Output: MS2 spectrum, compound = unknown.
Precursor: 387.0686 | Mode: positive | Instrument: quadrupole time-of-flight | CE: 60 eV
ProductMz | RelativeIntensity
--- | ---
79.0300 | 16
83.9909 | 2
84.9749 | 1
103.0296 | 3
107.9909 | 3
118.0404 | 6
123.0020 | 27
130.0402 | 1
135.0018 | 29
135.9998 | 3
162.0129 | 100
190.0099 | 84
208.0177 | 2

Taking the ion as [M+H]+, the neutral mass is 387.0686 - 1.0073 = 386.0613 Da.
Of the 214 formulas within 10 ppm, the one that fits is C18H15ClN4O2S (+2.3 ppm, RDBE 13).
Identify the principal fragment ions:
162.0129 C7H4N3S+, loss of C11H12ClNO2
123.0020 C5H3N2S+, loss of C13H13ClN2O2
79.0300 C4H3N2+, loss of C14H13ClN2O2S
Fragment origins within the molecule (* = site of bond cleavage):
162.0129 *c1csc(-c2cnccn2)n1
79.0300 *c1cnccn1
Output: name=8-chloro-2-ethyl-4-[2-(pyrazin-2-yl)-1,3-thiazole-4-carbonyl]-3,4-dihydro-2H-1,4-benzoxazine; formula=C18H15ClN4O2S; smiles=CCC1CN(C(=O)c2csc(-c3cnccn3)n2)c2cccc(Cl)c2O1
